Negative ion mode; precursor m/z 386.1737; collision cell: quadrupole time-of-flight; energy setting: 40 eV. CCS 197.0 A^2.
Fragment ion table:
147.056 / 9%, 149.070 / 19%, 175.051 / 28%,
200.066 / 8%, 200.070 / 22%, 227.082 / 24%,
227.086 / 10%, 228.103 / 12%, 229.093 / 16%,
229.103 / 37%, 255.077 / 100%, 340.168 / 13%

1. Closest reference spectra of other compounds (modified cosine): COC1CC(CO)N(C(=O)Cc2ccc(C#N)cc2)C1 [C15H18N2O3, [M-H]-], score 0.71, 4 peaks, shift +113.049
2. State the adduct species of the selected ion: [M+HCOO]-
3. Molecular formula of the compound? C19H23N3O3
4. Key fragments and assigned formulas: 255.077 C14H11N2O3-; 227.082 C13H11N2O2-; 200.070 C12H10NO2-; 175.051 C9H7N2O2-; 149.070 C8H9N2O-
5. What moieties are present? amide, urea, benzene ring, furan
6. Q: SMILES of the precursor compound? CC1CC(NC(=O)NCc2cccc(C(=O)NCc3ccco3)c2)C1
7. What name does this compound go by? N-[(furan-2-yl)methyl]-3-({[(3-methylcyclobutyl)carbamoyl]amino}methyl)benzamide
